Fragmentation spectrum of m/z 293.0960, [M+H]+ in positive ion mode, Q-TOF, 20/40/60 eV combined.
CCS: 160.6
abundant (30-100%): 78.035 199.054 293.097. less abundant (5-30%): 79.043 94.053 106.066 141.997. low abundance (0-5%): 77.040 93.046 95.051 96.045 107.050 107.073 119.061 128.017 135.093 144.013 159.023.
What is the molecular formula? C14H16N2O3S. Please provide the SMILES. c1cccc(OC(C)CNS(=O)(=O)c2cccnc2)c1.
